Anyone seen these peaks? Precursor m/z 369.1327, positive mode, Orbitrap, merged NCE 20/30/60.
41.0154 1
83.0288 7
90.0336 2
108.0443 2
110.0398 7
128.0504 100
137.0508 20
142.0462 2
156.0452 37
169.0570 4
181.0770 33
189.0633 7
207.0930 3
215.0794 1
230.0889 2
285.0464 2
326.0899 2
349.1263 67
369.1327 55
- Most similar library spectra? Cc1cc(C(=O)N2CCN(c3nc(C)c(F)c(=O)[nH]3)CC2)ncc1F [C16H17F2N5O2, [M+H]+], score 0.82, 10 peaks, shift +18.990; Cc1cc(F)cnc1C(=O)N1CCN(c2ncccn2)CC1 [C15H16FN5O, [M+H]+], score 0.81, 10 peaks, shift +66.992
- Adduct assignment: [M+H]+
- Which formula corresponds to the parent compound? C17H16F4N4O
- Canonical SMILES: Cc1cnc(C(=O)N2CCN(c3ccc(C(F)(F)F)cn3)CC2)c(F)c1
